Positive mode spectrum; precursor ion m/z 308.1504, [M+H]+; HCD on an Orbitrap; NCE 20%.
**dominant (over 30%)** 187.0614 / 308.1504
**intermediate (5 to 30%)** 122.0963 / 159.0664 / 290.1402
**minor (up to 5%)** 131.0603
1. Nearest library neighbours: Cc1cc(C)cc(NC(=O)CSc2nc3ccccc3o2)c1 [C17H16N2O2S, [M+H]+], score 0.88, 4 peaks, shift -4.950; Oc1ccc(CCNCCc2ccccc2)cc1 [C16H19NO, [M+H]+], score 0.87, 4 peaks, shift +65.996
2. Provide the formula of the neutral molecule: C17H17N5O
3. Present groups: amide; benzene ring; pyridine
4. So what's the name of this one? N~1~-(3,5-DIMETHYLPHENYL)-2-[3-(2-PYRIDYL)-1H-1,2,4-TRIAZOL-5-YL]ACETAMIDE
5. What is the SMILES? Cc1cc(C)cc(NC(=O)Cc2nc(-c3ccccn3)n[nH]2)c1
